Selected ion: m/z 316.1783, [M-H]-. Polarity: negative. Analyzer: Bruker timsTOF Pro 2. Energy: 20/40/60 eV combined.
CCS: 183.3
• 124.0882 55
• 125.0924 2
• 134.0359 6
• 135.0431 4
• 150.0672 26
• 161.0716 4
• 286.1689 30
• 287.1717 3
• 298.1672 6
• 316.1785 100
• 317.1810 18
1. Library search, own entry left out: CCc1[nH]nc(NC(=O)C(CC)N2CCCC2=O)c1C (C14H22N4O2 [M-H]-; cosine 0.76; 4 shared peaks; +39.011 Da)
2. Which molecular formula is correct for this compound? C16H23N5O2
3. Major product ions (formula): 298.1672 C16H20N5O-, 286.1689 C15H20N5O-, 150.0672 C7H8N3O-, 134.0359 C6H4N3O-, 124.0882 C6H10N3-
4. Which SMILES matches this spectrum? Cc1c(C2OCCC2C(=O)Nc2cc(C(C)C)n[nH]2)cnn1C
5. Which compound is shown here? (2S,3S)-2-(1,5-dimethyl-1H-pyrazol-4-yl)-N-[3-(propan-2-yl)-1H-pyrazol-5-yl]oxolane-3-carboxamide
